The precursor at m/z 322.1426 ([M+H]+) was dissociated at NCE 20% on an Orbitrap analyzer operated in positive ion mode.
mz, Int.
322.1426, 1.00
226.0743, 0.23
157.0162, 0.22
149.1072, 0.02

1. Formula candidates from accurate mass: C15H20ClN5O (-1.0 ppm), C13H24FN3OS2 (+2.6 ppm), C18H21F2NS (-3.0 ppm), C16H15N7O (+4.7 ppm); 21 CHNOPSFCl formulas within 5 ppm
2. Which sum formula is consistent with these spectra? C15H20ClN5O
3. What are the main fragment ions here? 226.0743 C10H13ClN3O+; 157.0162 C6H6ClN2O+
4. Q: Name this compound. 5-[1-(4-CHLORO-1-ETHYL-1H-PYRAZOLE-5-CARBONYL)PYRROLIDIN-2-YL]-1-ETHYL-1H-PYRAZOLE
5. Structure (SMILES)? CCn1nccc1C1CCCN1C(=O)c1c(Cl)cnn1CC
